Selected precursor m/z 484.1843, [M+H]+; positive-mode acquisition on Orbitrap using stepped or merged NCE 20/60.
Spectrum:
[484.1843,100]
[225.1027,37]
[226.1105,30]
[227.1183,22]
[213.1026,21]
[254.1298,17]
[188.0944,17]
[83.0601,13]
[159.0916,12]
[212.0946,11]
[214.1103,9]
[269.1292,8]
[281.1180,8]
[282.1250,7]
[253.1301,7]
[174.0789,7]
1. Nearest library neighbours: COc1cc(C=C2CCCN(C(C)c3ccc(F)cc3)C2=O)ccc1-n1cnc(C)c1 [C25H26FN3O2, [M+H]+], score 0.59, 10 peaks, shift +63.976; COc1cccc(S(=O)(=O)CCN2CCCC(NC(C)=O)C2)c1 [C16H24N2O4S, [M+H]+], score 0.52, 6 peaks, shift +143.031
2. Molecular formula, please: C26H24F3N3O3
3. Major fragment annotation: 227.1183 C14H15N2O+; 226.1105 C14H14N2O+; 225.1027 C14H13N2O+; 213.1026 C13H13N2O+; 212.0946 C13H12N2O+; 188.0944 C11H12N2O+; 159.0916 C10H11N2+; 83.0601 C4H7N2+
4. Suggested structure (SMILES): COc1cc(C=C2CCC3COCC(c4cc(F)c(F)c(F)c4)N3C2=O)ccc1-n1cnc(C)c1
5. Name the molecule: gamma-Secretase Modulators
